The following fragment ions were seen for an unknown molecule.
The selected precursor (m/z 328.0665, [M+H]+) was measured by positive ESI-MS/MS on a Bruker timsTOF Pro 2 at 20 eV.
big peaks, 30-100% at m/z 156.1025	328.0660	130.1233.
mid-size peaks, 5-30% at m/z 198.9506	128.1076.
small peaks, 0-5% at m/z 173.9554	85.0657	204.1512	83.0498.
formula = C13H18BrN3O2
smiles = CCN(CC1CCCO1)C(=O)Nc1ccncc1Br
